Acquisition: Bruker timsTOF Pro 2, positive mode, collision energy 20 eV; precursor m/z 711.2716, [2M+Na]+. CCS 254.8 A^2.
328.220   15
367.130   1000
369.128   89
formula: C15H24N2O5S
rdbe: 5
